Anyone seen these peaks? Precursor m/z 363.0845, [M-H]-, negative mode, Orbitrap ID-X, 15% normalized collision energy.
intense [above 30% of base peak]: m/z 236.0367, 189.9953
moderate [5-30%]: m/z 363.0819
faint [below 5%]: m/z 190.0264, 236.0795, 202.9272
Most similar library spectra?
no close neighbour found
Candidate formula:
C17H20N2O3S2
Resolved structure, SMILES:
C1CCCC1NC(=S)Nc1scc(-c2ccco2)c1C(=O)OCC
